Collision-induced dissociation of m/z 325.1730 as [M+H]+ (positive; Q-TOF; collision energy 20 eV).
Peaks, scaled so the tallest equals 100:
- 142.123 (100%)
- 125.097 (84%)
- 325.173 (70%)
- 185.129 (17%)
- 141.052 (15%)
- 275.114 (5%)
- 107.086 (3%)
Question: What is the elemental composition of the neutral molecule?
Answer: C17H22F2N2O2
Question: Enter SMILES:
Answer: C12CCOC1C(C)(C)C2NC(=O)NC(C)c1ccc(F)c(F)c1
Question: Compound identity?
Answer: 1-[1-(3,4-difluorophenyl)ethyl]-3-{7,7-dimethyl-2-oxabicyclo[3.2.0]heptan-6-yl}urea
